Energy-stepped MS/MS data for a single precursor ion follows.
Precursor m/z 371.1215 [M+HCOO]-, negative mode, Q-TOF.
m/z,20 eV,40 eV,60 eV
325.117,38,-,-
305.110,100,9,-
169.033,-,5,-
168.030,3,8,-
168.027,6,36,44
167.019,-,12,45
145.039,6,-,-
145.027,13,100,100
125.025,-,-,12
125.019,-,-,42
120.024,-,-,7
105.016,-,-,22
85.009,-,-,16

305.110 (C16H15F2N2O2-) rules the low-energy spectrum, and 145.027 (C7H4F3-) rules the high-energy one.
1. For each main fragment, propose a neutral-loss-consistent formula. 325.117 C16H16F3N2O2-; 305.110 C16H15F2N2O2-; 168.027 C8H4F2NO-; 167.019 C8H3F2NO-; 145.027 C7H4F3-; 125.019 C7H3F2-
2. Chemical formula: C16H17F3N2O2
3. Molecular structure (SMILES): O=C(Cc1cc(F)c(F)cc1F)NC1CCC(=O)NC1C1CC1
